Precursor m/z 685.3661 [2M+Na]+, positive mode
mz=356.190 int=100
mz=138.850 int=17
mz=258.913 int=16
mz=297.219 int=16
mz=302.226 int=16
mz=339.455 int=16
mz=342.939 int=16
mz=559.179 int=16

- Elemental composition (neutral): C18H25N3O3
- Which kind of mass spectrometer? Bruker timsTOF Pro 2
- Which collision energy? 40 eV
- Collision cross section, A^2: 248.6
